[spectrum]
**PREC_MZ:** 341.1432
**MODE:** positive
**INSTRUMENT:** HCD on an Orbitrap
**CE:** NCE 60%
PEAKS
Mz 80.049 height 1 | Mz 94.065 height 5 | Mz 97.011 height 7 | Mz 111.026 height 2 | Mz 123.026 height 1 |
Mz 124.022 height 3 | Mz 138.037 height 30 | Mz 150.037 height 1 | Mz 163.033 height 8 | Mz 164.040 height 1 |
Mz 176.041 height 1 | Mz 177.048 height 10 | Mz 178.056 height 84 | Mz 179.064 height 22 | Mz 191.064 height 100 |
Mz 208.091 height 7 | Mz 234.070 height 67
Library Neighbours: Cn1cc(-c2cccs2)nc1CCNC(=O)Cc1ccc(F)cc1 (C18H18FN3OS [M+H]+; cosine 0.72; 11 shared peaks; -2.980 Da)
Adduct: [M+H]+
Formula: C18H20N4OS
Rdbe: 11
Groups: urea, benzene ring, thiophene, imidazole
Smiles: Cc1ccccc1NC(=O)NCCc1nc(-c2cccs2)cn1C
